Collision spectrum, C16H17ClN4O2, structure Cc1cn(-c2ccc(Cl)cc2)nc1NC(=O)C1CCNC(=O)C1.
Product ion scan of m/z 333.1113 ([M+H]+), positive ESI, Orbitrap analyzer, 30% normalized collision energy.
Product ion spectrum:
**Intense (over 30%)** 126.0549, 208.0640
**Moderate (5 to 30%)** 98.0600, 287.1065, 315.1014, 333.1119
